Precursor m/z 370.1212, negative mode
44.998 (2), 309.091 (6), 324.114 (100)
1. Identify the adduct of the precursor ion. [M+HCOO]-
2. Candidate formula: C18H16FN3O2
3. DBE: 12
4. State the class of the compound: Anisoles
5. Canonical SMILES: COc1cc2c(cc1OC)-c1[nH]nc(Nc3cccc(F)c3)c1C2
6. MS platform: Orbitrap ID-X
7. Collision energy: NCE 20%
